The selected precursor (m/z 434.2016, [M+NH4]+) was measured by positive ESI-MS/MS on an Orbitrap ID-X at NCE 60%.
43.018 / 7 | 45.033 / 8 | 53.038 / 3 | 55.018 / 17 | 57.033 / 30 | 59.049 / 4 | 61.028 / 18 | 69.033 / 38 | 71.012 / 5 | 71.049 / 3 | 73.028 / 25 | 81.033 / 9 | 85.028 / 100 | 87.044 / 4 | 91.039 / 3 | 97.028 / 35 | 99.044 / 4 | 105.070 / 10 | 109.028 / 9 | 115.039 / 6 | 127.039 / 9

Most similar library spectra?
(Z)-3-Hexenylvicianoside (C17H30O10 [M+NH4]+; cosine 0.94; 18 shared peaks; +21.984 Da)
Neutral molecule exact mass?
416.1682
Which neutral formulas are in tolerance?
C19H28O10 (-1.1 ppm), C18H23F3N4O4 (+1.5 ppm), C12H28N6O8S (-2.8 ppm), C15H27ClF6N2O2 (+3.0 ppm), C16H28N6O3S2 (+3.2 ppm); 72 CHNOPSFCl formulas within 5 ppm
Assigned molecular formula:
C19H28O10
Biosynthetic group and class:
Shikimates and Phenylpropanoids; Phenylethanoids (C6-C2); Phenylethanoids
Structure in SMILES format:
C1(O)C(O)C(COC2OCC(O)C(O)C2O)OC(OCCc2ccccc2)C1O
Common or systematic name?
2-Phenylethyl beta-primeveroside
Has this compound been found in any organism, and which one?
Rhodiola sacra, Rhodiola chrysanthemifolia, Helichrysum arenarium, Camellia sinensis, among others
